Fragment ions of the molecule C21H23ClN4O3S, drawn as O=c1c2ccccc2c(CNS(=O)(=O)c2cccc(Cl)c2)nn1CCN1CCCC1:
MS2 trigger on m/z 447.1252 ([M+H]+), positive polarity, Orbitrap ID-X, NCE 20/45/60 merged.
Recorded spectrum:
98.0962 ... 3 C6H12N+, 117.0570 ... 2, 129.0100 ... 7, 130.0285 ... 11 C8H4NO+, 139.0055 ... 8, 144.0441 ... 3 C9H6NO+, 145.0520 ... 3, 158.0473 ... 2, 172.0629 ... 3, 173.0709 ... 15 C10H9N2O+, 174.9614 ... 23 C6H4ClO2S+, 185.0710 ... 4 C11H9N2O+, 200.0817 ... 31 C11H10N3O+, 201.0895 ... 11, 376.0516 ... 100 C17H15ClN3O3S+, 447.1251 ... 60 C21H24ClN4O3S+
